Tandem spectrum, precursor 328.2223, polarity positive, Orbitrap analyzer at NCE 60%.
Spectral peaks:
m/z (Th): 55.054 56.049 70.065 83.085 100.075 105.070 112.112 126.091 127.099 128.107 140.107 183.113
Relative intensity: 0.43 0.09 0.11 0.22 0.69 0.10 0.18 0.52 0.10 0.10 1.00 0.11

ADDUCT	[M+H]+
FORMULA	C16H29N3O4
GROUPS	amide; alcohol; tertiary amine; piperidine; morpholine
SMILES	CC1CCN(C(=O)C(=O)NCC(C)(O)CN2CCOCC2)CC1
